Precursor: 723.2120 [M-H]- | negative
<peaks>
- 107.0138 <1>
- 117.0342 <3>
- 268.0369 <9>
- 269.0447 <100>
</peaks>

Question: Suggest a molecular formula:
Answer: C33H40O18
Question: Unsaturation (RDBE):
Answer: 14
Question: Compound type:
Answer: Flavonoid glycosides
Question: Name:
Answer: Ligustroflavone
Question: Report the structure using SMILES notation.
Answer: CC1OC(OCC2OC(Oc3cc(O)c4c(=O)cc(-c5ccc(O)cc5)oc4c3)C(OC3OC(C)C(O)C(O)C3O)C(O)C2O)C(O)C(O)C1O
Question: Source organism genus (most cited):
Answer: Ligustrum
Question: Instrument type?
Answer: Orbitrap ID-X
Question: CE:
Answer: 60% (normalized)
